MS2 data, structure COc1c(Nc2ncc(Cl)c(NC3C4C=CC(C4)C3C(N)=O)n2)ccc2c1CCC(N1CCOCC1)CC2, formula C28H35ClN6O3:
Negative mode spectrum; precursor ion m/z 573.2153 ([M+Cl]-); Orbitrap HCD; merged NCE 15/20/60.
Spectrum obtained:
high [over 30%]: 471.1910 [C23H28ClN6O3-], 537.2370 [C28H34ClN6O3-] | mid [5 to 30%]: 412.1535 [C21H23ClN5O2-]
